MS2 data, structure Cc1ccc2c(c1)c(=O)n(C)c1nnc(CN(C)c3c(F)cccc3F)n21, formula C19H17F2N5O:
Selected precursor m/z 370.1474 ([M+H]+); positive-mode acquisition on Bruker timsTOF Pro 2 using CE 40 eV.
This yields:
130.066   14
144.045   6
156.063   36 C8H8F2N+
158.061   55
169.077   3
184.064   4
199.087   20
227.094   100 C12H11N4O+
Ion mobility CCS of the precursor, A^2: 184.9
